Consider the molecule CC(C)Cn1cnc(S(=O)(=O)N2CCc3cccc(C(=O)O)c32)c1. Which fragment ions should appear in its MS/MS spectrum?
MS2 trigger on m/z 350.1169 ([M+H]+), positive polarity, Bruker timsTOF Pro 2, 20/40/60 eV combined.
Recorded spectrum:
m/z = 89.0389; 90.0469; 95.0247; 116.0503; 117.0581; 118.0420; 119.0732; 144.0451; 145.0530; 151.0874; 163.0636; 170.0712; 212.0824; 268.1446; 276.0439; 332.1070; 350.1171
I = 4; 9; 17; 8; 30; 4; 3; 23; 55; 4; 32; 3; 27; 7; 6; 100; 4
label = C7H5+; C7H6+; -; C8H6N+; C8H7N+; -; C8H9N+; C9H6NO+; C9H7NO+; -; C9H9NO2+; -; -; -; C12H10N3O3S+; C16H18N3O3S+; C16H20N3O4S+
